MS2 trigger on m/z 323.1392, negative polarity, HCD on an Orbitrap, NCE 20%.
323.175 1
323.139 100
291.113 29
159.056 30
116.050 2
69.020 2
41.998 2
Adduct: [M-H]-
Candidate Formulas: C14H21ClN6O (-0.2 ppm), C15H24F3O2P (-0.4 ppm), C9H18F2N8O3 (-1.6 ppm), C19H20N2O3 (-2.8 ppm); 22 CHNOPSFCl formulas within 5 ppm
Formula: C19H20N2O3
Fragments: 291.113 C18H15N2O2-, 159.056 C9H7N2O-
Smiles: COc1cccc(C(CNC(=O)c2cc3ccccc3[nH]2)OC)c1
